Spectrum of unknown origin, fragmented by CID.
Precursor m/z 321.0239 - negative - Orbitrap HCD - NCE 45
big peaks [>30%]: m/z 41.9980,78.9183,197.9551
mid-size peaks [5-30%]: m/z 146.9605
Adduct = [M-H]-
Neutral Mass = 322.0317
Precursor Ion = C14H14BrN2O2-
Diagnostic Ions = 78.9183 = bromide; 41.9980 = cyanate
Formula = C14H15BrN2O2
Groups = amide, lactam, benzene ring, aryl bromide
Smiles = O=C(NC1CC(=O)N(C2CC2)C1)c1ccc(Br)cc1
